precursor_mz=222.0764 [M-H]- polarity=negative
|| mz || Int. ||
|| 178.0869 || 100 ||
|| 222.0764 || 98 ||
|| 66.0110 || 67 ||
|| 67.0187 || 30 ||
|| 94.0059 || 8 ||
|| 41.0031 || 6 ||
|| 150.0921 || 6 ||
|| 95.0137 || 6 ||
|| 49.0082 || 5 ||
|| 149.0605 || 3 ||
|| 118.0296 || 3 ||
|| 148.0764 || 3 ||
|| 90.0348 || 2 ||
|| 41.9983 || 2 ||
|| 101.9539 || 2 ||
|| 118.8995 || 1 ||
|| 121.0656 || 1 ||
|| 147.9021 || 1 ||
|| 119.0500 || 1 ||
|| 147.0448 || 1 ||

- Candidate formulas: C6H14ClN5O2 (+0.3 ppm), C9H15F2NOS (-2.5 ppm), C12H14FNS (+2.6 ppm), C11H13NO4 (-3.5 ppm)
- What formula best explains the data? C11H13NO4
- Inferred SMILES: O=C(O)C1CCN(C(=O)c2ccco2)CC1
- MS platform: Orbitrap ID-X, MSn scans merged into one pseudo-MS2
- Collision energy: merged NCE 20/30/40/60
